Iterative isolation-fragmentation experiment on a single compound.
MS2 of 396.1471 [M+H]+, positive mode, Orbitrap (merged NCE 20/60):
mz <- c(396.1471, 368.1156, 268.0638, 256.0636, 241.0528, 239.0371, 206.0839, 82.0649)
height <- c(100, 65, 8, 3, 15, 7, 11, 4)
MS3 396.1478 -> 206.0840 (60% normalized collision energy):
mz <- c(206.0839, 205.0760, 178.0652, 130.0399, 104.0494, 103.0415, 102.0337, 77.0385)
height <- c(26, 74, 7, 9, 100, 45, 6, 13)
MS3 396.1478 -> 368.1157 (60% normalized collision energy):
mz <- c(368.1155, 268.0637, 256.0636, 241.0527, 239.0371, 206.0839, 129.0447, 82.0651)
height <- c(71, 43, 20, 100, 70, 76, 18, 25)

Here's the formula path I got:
C22H23ClN3O2+ -(C8H13ClNO2)-> C14H10N2+
C22H23ClN3O2+ -(C2H4)-> C20H19ClN3O2+
Formula	C22H22ClN3O2
Smiles	CCOC(=O)C1CCN(c2nc(-c3ccc(Cl)cc3)nc3ccccc23)CC1
